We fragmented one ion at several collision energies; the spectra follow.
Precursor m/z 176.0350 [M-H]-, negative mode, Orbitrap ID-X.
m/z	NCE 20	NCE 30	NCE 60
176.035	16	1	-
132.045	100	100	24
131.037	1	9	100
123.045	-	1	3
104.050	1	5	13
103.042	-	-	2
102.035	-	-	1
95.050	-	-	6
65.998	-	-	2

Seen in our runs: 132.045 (C8H6NO-) tops the low-energy scan, 131.037 (C8H5NO-) tops the high-energy scan.
Fragments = 132.045 C8H6NO-; 131.037 C8H5NO-; 104.050 C7H6N-
Formula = C9H7NO3
Smiles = O=C(O)c1c[nH]c2cc(O)ccc12
